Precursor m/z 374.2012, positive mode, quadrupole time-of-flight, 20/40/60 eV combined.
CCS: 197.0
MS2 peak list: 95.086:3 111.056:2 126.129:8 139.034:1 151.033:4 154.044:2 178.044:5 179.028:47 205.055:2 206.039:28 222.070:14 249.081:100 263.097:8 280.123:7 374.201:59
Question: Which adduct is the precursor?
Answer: [M+H]+
Question: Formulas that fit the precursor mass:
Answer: C19H27N5OS (+0.8 ppm), C21H28ClN3O (+4.9 ppm), C23H29ClFN (-8.9 ppm); 50 CHNOPSFCl formulas within 10 ppm
Question: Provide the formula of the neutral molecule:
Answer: C19H27N5OS
Question: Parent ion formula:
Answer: C19H28N5OS+
Question: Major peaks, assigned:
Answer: 249.081 C11H13N4OS+, 206.039 C9H8N3OS+, 126.129 C8H16N+
Question: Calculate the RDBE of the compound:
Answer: 9
Question: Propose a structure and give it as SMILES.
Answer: CCc1csc(-n2cc(C(=O)N3CCN(C)CC34CCCCC4)cn2)n1
Question: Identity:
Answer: 1-[1-(4-ethyl-1,3-thiazol-2-yl)-1H-pyrazole-4-carbonyl]-4-methyl-1,4-diazaspiro[5.5]undecane
